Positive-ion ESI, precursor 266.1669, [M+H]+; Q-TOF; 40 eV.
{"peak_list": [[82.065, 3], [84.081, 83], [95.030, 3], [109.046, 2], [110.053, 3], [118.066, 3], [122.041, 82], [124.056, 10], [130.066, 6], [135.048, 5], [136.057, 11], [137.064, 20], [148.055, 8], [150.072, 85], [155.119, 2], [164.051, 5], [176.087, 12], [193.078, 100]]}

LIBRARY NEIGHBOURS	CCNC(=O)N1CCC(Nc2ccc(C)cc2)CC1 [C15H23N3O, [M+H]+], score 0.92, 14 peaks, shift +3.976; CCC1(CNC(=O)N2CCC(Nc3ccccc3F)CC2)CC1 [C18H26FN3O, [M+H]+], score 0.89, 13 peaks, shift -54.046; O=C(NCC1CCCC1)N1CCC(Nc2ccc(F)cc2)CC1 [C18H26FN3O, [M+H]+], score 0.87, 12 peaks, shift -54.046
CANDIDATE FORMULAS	C16H24ClN (-0.4 ppm), C14H20FN3O (+2.2 ppm), C13H25ClFNO (-4.7 ppm), C17H19N3 (+6.5 ppm), C7H17F2N9 (+8.0 ppm); 9 CHNOPSFCl formulas within 10 ppm
FORMULA	C14H20FN3O
PRECURSOR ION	C14H21FN3O+
FRAGMENTS	193.078 C10H10FN2O+, 176.087 C11H11FN+, 150.072 C9H9FN+, 137.064 C8H8FN+, 136.057 C8H7FN+, 124.056 C7H7FN+, 122.041 C7H5FN+, 84.081 C5H10N+
DIAGNOSTIC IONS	84.081 = tetrahydropyridinium (piperidine type)
SMILES	CCNC(=O)N1CCC(Nc2ccccc2F)CC1
NAME	N-ethyl-4-[(2-fluorophenyl)amino]piperidine-1-carboxamide
